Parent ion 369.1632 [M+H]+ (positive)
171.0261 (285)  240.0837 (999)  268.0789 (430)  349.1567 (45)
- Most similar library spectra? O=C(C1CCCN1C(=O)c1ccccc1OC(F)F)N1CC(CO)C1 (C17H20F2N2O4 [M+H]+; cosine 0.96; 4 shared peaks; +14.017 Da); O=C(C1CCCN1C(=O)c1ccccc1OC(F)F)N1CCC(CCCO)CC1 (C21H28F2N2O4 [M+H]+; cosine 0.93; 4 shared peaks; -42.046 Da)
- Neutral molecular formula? C18H22F2N2O4
- What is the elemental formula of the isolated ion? C18H23F2N2O4+
- Give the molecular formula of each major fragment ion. 349.1567 C18H22FN2O4+, 268.0789 C13H12F2NO3+, 240.0837 C12H12F2NO2+, 171.0261 C8H5F2O2+
- Best-matching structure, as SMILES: COC1(C)CN(C(=O)C2CCCN2C(=O)c2ccccc2OC(F)F)C1
- So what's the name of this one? 1-[2-(difluoromethoxy)benzoyl]-2-(3-methoxy-3-methylazetidine-1-carbonyl)pyrrolidine
- Instrument: Bruker timsTOF Pro 2
- Which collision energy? 20 eV
- Collision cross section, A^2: 182.3
